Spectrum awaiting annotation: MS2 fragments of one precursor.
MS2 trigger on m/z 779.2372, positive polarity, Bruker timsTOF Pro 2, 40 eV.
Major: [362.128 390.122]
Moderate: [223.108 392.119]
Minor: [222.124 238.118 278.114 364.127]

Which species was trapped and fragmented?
[2M+H]+
Top-ranked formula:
C19H20ClN3O4
Assigned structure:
O=C1NCCN(C(=O)c2coc(C3CCOCC3)n2)C1c1ccccc1Cl
